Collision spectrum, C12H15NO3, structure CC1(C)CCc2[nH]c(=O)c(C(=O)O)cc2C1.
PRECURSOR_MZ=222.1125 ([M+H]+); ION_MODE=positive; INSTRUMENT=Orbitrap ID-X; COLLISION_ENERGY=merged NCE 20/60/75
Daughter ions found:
tall (> 30 %):
222.1124
medium (5–30 %):
65.0385 79.0542 91.0543 120.0445
short (≤ 5 %):
43.0179 92.0495 93.0699 95.0492 105.0700 107.0856 118.0653 131.0857 166.0502 204.1024
